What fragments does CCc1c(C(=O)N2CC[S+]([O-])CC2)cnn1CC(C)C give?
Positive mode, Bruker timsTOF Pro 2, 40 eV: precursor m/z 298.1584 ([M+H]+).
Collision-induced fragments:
Small peaks, <5%: m/z 95.0608 97.0767
Mid-size peaks, 5-30%: m/z 179.1182 141.0662
Big peaks, >30%: m/z 123.0557
CCS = 171.1
